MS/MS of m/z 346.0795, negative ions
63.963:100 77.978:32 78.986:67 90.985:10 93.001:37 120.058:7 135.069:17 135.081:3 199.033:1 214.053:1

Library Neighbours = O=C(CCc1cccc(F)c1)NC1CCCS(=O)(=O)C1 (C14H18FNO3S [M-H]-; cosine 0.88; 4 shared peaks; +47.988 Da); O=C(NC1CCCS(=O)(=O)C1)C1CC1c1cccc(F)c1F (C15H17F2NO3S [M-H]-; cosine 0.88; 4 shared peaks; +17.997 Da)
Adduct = [M-H]-
Formula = C14H21NO5S2
Fragments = 135.081 C9H11O-; 120.058 C8H8O-; 93.001 C2H5O2S-; 90.985 C2H3O2S-; 78.986 CH3O2S-; 77.978 CH2O2S-; 63.963 O2S-
Groups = sulfone; methoxy; sulfonamide; benzene ring
Smiles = COc1cc(C)c(S(=O)(=O)NC2CCCS(=O)(=O)C2)c(C)c1
Instrument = Bruker timsTOF Pro 2
Collision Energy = 60 eV
Ccs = 177.5
